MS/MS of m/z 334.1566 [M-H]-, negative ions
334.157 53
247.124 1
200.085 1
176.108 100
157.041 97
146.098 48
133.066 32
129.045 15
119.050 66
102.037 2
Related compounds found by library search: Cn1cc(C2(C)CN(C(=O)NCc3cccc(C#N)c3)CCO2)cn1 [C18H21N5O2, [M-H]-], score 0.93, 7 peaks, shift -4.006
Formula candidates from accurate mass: C20H21N3O2 (+1.5 ppm), C8H24F2N7O3P (-2.3 ppm), C13H18FN9O (+6.1 ppm), C18H20F3N3 (+8.8 ppm); 36 CHNOPSFCl formulas within 10 ppm
What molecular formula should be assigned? C20H21N3O2
Which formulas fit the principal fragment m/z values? 176.108 C11H14NO-; 157.041 C9H5N2O-; 146.098 C10H12N-; 133.066 C9H9O-; 119.050 C8H7O-
Calculate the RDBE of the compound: 12
SMILES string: CC1(c2ccccc2)CN(C(=O)NCc2cccc(C#N)c2)CCO1
MS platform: Bruker timsTOF Pro 2
Energy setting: 20 eV
CCS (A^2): 185.7
